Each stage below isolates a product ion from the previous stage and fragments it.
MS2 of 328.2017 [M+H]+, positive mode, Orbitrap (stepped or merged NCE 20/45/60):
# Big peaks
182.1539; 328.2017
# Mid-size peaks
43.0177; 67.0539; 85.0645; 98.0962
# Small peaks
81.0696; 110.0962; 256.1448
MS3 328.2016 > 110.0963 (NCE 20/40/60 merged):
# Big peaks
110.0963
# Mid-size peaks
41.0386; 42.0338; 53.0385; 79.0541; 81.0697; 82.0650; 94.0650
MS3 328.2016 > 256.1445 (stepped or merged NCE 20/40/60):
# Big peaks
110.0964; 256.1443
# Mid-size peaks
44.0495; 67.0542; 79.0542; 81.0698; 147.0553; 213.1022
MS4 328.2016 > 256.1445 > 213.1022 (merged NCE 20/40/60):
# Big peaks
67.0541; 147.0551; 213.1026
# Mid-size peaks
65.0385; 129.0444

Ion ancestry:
C19H26N3O2+ -(C12H14N2O2)-> C7H12N+
C19H26N3O2+ -(C4H8O)-> C15H18N3O+ -(C2H5N)-> C13H13N2O+
Formula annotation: C19H25N3O2
Candidate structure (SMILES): O=c1c2ccccc2ncn1CC1CCN(CC2CCCO2)CC1
